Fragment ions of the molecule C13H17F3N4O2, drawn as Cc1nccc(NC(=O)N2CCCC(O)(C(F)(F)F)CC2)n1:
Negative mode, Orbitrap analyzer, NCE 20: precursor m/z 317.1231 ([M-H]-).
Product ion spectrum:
       m/e  rel. int. annotation
================================
   41.9984          5       CNO-
   57.0345          3     C3H5O-
   68.9957         15       CF3-
  108.0568        100    C5H6N3-
  112.0769         23   C6H10NO-
  112.9853          4
  138.0561         23   C7H8NO2-
  182.0797         14 C7H11F3NO-
  247.1199         58 C12H15N4O2-
  317.1223         76 C13H16F3N4O2-
